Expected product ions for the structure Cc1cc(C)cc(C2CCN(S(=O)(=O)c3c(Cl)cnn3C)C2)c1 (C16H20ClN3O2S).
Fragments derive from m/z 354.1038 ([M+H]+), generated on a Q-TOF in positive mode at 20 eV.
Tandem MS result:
strong (>30%): 159.1171 354.1044
medium (5-30%): 178.9681 207.9948 248.0259
weak (<5%): 119.0859 147.1170 238.0898
Collision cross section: 176.2
